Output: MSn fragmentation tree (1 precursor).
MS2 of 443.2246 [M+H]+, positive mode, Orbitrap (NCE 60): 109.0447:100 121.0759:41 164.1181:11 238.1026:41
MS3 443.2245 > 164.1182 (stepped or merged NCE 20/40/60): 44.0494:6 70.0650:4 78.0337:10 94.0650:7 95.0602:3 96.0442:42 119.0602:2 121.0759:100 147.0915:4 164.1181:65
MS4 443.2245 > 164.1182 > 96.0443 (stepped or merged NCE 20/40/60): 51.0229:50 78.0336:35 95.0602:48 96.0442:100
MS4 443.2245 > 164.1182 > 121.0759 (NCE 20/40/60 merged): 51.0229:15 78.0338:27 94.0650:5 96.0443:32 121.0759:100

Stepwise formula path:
C27H28FN4O+ -(C18H14FNO)-> C9H14N3+ -(C2H5N)-> C7H9N2+
- MolecularFormula: C27H27FN4O
- Canonical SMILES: O=C(CCc1cn(Cc2ccccc2F)c2ccccc12)N1CCN(c2ccccn2)CC1
- What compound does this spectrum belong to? 3-{1-[(2-FLUOROPHENYL)METHYL]-1H-INDOL-3-YL}-1-[4-(PYRIDIN-2-YL)PIPERAZIN-1-YL]PROPAN-1-ONE
